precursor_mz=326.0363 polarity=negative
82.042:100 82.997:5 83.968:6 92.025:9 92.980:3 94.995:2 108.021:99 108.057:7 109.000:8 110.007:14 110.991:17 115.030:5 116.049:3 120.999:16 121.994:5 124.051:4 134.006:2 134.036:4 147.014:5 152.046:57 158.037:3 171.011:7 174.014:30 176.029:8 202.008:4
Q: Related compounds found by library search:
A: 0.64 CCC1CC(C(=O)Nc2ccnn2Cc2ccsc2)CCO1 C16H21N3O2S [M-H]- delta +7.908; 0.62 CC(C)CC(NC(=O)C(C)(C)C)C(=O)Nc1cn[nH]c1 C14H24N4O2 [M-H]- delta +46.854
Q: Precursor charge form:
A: [M-H]-
Q: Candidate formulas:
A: C8H15Cl2N7OS (0.0 ppm), C13H14ClN3O3S (-2.6 ppm), C8H17ClF3N3OS2 (-5.5 ppm), C14H12ClF2N3S (+8.3 ppm); 88 CHNOPSFCl formulas within 10 ppm
Q: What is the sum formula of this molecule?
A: C13H14ClN3O3S
Q: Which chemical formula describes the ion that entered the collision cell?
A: C13H13ClN3O3S-
Q: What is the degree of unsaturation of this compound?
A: 8
Q: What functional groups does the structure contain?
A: amide, thiophene, pyrazole, aryl chloride
Q: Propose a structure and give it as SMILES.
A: O=C(Nc1ccnn1Cc1ccc(Cl)s1)C1COCCO1
Q: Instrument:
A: Bruker timsTOF Pro 2
Q: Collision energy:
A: 60 eV
Q: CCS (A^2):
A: 174.3
